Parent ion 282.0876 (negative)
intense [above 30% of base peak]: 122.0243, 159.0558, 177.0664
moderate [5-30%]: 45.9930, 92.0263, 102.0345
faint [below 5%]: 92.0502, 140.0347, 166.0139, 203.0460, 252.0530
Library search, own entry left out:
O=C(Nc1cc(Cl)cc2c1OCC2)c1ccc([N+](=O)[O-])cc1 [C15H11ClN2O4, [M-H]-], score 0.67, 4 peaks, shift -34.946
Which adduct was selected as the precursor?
[M-H]-
Formula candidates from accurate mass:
C10H13F4N3O2 (+1.7 ppm), C10H22ClN3S2 (+1.8 ppm), C15H13N3O3 (-2.9 ppm); 14 CHNOPSFCl formulas within 5 ppm
Molecular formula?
C15H13N3O3
Neutral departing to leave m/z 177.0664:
C6H3NO
Putative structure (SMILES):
CN1C(=O)c2ccccc2NC1c1ccc([N+](=O)[O-])cc1
Instrument:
Orbitrap ID-X
Collision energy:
NCE 20
